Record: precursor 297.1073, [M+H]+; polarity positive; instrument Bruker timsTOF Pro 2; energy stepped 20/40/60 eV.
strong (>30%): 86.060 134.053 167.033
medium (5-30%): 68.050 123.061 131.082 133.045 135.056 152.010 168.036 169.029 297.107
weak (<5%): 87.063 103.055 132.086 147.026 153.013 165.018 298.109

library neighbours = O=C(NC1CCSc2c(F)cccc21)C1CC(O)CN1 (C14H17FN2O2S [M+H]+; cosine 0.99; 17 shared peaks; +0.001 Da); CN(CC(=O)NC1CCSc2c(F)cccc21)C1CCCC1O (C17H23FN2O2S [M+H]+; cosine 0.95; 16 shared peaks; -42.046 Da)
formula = C14H17FN2O2S
smiles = O=C(NC1CCSc2ccc(F)cc21)C1CC(O)CN1
